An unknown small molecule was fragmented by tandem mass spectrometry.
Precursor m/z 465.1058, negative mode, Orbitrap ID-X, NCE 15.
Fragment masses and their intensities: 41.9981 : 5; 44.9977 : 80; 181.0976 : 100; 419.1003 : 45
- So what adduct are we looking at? [M+HCOO]-
- Which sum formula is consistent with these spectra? C21H22ClFN2O2S
- Give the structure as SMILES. CC(=O)NC1CCC(NC(=O)c2c(F)cccc2Sc2ccc(Cl)cc2)CC1
